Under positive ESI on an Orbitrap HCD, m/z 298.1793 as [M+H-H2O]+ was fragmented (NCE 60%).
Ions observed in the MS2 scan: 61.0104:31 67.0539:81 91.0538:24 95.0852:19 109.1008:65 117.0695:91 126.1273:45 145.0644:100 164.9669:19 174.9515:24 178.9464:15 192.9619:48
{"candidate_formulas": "C14H25F4NO2 (+1.4 ppm), C9H23F2N7O3 (-1.4 ppm), C19H25NO3 (-2.7 ppm), C12H25N7OS (-4.9 ppm); 10 CHNOPSFCl formulas within 5 ppm", "formula": "C19H25NO3", "fragments": "145.0644 C10H9O+; 117.0695 C9H9+; 67.0539 C5H7+", "diagnostic_ions": "91.0538 = benzyl/tropylium", "rdbe": "8", "smiles": "O=C(O)C(CC(=O)N1CC2CCCCC2C1)Cc1ccccc1", "name": "Mitiglinide"}
